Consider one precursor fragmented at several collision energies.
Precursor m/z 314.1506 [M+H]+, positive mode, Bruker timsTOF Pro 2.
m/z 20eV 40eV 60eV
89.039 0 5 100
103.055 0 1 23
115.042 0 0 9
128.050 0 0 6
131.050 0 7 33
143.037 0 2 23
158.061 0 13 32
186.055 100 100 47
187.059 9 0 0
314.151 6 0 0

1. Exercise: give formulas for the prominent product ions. 186.055 C11H8NO2+, 158.061 C10H8NO+, 143.037 C9H5NO+
2. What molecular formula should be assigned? C17H19N3O3
3. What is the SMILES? CC1CN(C(=O)c2cn(C)c(=O)c3ccccc23)CC1C(N)=O
